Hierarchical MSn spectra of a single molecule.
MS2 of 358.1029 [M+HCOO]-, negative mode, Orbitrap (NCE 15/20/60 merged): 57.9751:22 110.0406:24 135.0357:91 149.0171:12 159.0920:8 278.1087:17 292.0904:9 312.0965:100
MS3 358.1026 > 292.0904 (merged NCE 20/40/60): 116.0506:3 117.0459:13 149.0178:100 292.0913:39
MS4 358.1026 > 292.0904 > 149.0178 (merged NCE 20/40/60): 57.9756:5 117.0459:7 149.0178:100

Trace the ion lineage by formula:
C18H17FN3O2S- -(CH3FO2)-> C17H14N3S- -(C10H9N)-> C7H5N2S-
{"formula": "C17H16FN3S", "smiles": "Fc1ccccc1NC(=S)NCCc1c[nH]c2ccccc12"}
